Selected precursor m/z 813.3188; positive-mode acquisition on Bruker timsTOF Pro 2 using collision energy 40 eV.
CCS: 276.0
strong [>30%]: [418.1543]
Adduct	[2M+Na]+
Formula	C22H22FN3O3
